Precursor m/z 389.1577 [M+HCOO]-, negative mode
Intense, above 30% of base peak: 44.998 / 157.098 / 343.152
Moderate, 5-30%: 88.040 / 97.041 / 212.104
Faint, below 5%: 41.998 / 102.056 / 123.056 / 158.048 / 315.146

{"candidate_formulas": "C12H25FN2O8 (0.0 ppm), C16H20N6O3 (-0.6 ppm), C18H23F3O3 (-1.3 ppm), C21H25FOS (-4.4 ppm); 29 CHNOPSFCl formulas within 5 ppm", "formula": "C16H20N6O3", "precursor_ion": "C17H21N6O5-", "fragments": "343.152 C16H19N6O3-, 157.098 C7H13N2O2-, 102.056 C4H8NO2-, 88.040 C3H6NO2-", "neutral_losses": "CH2O2 (formic acid from the adduct) to 343.152", "smiles": "COCC(=O)N1CCN(C(=O)Cn2nnnc2-c2ccccc2)CC1", "instrument": "Orbitrap ID-X", "collision_energy": "NCE 15/20/60 merged"}
